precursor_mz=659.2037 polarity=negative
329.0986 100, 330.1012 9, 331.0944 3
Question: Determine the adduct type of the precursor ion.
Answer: [2M-H]-
Question: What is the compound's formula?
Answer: C14H19FN2O4S
Question: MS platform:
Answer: Bruker timsTOF Pro 2
Question: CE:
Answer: 20 eV
Question: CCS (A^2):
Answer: 236.5
